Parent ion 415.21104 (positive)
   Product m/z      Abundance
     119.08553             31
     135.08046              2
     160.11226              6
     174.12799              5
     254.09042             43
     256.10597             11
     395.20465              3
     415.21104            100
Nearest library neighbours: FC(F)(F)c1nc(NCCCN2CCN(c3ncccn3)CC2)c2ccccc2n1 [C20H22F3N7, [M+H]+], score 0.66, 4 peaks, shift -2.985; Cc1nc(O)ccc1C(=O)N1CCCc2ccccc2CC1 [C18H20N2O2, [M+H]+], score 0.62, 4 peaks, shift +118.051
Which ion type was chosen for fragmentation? [M+H]+
Elemental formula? C23H25F3N4
Annotate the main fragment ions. 256.10597 C12H13F3N3+, 254.09042 C12H11F3N3+, 174.12799 C12H16N+, 160.11226 C11H14N+, 119.08553 C9H11+
Note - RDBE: 12
Suggested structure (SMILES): FC(F)(F)c1c(CN2CCC(c3ccccc3)CC2)ccn2c(CC3CC3)nnc12
Instrument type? Orbitrap ID-X
Which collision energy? NCE 20%
